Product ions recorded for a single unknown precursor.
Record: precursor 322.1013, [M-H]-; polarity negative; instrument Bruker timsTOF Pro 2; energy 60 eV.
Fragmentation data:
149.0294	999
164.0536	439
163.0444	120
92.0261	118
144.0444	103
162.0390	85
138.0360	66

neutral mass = 323.1081
precursor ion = C15H14F2N3O3-
formula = C15H15F2N3O3
rdbe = 9
smiles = CCOC(=O)c1cc(NC(=O)C(C)c2c(F)cccc2F)[nH]n1
